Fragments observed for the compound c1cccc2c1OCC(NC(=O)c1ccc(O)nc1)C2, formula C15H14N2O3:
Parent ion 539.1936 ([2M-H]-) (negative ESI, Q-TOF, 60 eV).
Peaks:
> 30 %	94.0290 [C5H4NO-],119.0251 [C6H3N2O-],148.0760 [C9H10NO-],162.0585,163.0535,269.0930 [C15H13N2O3-]
CCS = 257.7
